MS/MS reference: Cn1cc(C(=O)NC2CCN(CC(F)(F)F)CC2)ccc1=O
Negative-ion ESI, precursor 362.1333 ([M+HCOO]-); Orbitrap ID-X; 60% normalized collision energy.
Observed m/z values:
[41.9981,7%] = CNO-
[44.9977,100%]
[107.0372,4%] = C6H5NO-
[108.0450,40%] = C6H6NO-
[126.0555,4%]
[228.0773,2%]
[296.1211,3%] = C14H16F2N3O2-
